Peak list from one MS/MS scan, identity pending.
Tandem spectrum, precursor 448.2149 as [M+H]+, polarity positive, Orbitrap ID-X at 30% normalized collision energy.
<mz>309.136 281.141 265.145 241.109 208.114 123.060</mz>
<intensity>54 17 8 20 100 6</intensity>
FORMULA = C25H26FN5O2
GROUPS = amide; benzene ring; pyrazole; aryl fluoride
SMILES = Cc1ccc(-n2cc3c(C)nn(CCCC(=O)NCCc4ccc(F)cc4)c(=O)c3n2)cc1
NAME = K-Ras-PDEdelta-IN-1
